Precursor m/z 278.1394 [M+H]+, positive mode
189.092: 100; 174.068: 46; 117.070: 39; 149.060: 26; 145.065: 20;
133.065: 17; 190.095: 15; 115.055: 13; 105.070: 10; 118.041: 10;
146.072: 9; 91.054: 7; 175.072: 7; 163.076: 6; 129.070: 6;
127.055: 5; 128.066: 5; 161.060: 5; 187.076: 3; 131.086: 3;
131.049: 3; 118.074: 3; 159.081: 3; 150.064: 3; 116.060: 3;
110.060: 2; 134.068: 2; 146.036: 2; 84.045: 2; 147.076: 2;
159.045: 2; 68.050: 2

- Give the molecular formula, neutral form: C15H19NO4
- Degree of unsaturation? 7
- SMILES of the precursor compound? O=C(O)CCN1CCCC1c1cccc2c1OCCO2
- Molecule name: 3-[2-(2,3-dihydro-1,4-benzodioxin-5-yl)pyrrolidin-1-yl]propanoic acid
- MS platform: Bruker timsTOF Pro 2
- Energy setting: 40 eV
- Collision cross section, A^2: 158.7
